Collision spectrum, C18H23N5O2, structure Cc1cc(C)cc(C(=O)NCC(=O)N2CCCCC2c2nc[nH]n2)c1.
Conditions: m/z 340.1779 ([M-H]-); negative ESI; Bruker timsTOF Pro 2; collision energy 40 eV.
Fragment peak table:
118.041:4
134.072:15
144.082:10
151.099:100
188.072:15
205.098:15
CCS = 184.8
